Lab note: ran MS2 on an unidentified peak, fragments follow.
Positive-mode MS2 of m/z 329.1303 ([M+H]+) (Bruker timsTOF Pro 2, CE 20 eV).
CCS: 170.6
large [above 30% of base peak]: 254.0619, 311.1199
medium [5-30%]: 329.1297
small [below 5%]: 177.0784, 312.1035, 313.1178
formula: C18H17FN2O3
smiles: CC(O)CNC(=O)c1cccc(OCc2ccc(C#N)c(F)c2)c1
name: 3-[(4-cyano-3-fluorophenyl)methoxy]-N-(2-hydroxypropyl)benzamide
